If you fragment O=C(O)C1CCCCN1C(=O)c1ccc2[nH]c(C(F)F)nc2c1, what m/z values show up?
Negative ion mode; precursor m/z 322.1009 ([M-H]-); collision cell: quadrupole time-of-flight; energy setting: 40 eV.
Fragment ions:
m/e          RA           Annotation
127.030      30           C8H3N2-
128.072      28           C6H10NO2-
167.042      12           C8H5F2N2-
238.098      10           C14H12N3O-
257.098      16           C14H12FN3O-
258.105      100          C14H13FN3O-
276.095      15           C14H12F2N3O-
278.112      41           C14H14F2N3O-
Ion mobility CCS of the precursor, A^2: 172.9
